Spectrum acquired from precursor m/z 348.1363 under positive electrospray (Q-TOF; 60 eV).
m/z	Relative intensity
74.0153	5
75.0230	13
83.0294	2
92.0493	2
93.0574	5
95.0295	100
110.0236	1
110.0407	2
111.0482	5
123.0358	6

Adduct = [M+H]+
Candidate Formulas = C10H24ClFN5O3P (+0.3 ppm), C17H18FN3O4 (+2.6 ppm), C10H21N9OS2 (-5.8 ppm), C14H28ClF2NS2 (-8.5 ppm); 74 CHNOPSFCl formulas within 10 ppm
Formula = C17H18FN3O4
Fragments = 95.0295 C6H4F+, 93.0574 C6H7N+, 75.0230 C6H3+
Smiles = COc1cc(=O)c(C(=O)NCC2CCCO2)nn1-c1ccc(F)cc1
